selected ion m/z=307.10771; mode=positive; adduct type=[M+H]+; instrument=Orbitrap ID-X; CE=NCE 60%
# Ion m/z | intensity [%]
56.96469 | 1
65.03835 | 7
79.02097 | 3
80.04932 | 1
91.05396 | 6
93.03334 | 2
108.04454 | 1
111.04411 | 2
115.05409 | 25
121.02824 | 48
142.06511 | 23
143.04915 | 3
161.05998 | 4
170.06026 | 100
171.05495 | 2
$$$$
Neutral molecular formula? C18H14N2O3
List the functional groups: amide, phenol, benzene ring
Q: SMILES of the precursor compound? O=C(NN=Cc1c(O)ccc2ccccc12)c1ccccc1O
Known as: HNASH
